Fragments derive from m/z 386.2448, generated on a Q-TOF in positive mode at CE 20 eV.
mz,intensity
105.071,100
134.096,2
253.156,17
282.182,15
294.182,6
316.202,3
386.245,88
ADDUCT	[M+H]+
FORMULA	C22H31N3O3
SMILES	Cc1ccc(CN2CC(C(=O)N3CCC(NC(=O)C(C)C)CC3)CC2=O)cc1
